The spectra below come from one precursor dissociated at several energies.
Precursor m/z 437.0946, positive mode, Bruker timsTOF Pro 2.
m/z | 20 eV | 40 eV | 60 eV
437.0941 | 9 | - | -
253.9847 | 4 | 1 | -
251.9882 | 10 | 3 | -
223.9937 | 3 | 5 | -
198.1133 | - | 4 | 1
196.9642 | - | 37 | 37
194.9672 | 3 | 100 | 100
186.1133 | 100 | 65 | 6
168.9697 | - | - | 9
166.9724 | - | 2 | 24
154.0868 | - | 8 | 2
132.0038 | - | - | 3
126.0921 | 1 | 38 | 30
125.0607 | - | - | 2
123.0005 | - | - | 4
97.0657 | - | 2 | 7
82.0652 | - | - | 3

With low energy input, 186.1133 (C9H16NO3+) is the prominent product ion; with high energy input, 194.9672 (C9H4ClOS+) is.
ADDUCT: [M+H]+
FORMULA: C20H21ClN2O5S
SMILES: COC(=O)C12CCOCC1CN(C(=O)CNC(=O)c1sc3ccccc3c1Cl)C2
